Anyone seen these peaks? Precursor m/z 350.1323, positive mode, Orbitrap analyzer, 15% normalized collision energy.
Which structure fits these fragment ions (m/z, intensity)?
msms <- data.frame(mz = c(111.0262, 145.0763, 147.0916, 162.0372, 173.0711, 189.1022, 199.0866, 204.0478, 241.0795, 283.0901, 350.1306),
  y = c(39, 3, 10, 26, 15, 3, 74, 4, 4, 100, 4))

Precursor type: [M+H]+
Q: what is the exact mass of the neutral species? 349.1249
Precursor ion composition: C20H20N3OS+
Top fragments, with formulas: 283.0901 C16H15N2OS+; 241.0795 C14H13N2S+; 204.0478 C11H10NOS+; 199.0866 C12H11N2O+; 173.0711 C10H9N2O+; 162.0372 C9H8NS+; 147.0916 C9H11N2+; 111.0262 C6H7S+
m/z 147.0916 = C9H11N2+
Interpret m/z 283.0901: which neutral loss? C4H5N
Empirical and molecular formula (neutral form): C20H19N3OS
How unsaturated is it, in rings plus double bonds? 13
Please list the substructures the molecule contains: amide; benzene ring; indole; thiophene
Suggested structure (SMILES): Cn1ccc2cc(NC(=O)CC(c3ccsc3)n3cccc3)ccc21
